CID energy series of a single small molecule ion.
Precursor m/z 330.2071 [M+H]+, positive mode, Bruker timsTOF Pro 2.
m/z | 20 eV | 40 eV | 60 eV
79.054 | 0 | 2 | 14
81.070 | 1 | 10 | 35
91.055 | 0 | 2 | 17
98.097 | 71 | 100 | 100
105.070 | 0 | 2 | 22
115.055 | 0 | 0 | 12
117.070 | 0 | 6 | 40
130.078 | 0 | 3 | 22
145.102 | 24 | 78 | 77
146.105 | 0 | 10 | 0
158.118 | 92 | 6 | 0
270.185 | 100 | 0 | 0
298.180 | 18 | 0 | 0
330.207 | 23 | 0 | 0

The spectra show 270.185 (C18H24NO+) as the strongest signal at low energy, with 98.097 (C6H12N+) taking its place at high energy.
Fragment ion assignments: 298.180 C19H24NO2+; 270.185 C18H24NO+; 158.118 C8H16NO2+; 145.102 C11H13+; 130.078 C10H10+; 117.070 C9H9+; 115.055 C9H7+; 105.070 C8H9+. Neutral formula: C20H27NO3. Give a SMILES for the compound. COC(=O)C1(NC(=O)Cc2ccc3c(c2)CCCC3)CCCCC1.
